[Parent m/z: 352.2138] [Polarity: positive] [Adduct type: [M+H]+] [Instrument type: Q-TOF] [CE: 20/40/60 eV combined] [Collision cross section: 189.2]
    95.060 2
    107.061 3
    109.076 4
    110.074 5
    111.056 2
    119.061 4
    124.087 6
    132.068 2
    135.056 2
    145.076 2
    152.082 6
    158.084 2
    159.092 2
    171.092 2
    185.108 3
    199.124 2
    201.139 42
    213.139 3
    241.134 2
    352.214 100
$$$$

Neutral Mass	351.2059
Precursor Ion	C20H26N5O+
Fragments	201.139 C13H17N2+, 152.082 C7H10N3O+, 124.087 C6H10N3+
Formula	C20H25N5O
Rdbe	11
Groups	amide, benzene ring, imidazole, pyrazole
Name	2-(2-cyclohexyl-1H-1,3-benzodiazol-1-yl)-N-(1,3-dimethyl-1H-pyrazol-4-yl)acetamide
Smiles	Cc1nn(C)cc1NC(=O)Cn1c(C2CCCCC2)nc2ccccc21
